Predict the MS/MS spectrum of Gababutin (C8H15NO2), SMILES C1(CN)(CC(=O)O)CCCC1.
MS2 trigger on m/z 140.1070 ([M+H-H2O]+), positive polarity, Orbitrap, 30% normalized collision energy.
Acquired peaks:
43.0177 (10), 55.0176 (98), 55.0540 (8), 60.0441 (6), 67.0539 (24), 79.0539 (39), 80.0491 (9), 81.0332 (6), 81.0696 (96), 95.0852 (76), 96.0804 (10), 98.0961 (84), 105.0696 (19), 122.0961 (53), 123.0801 (71), 140.1067 (100)
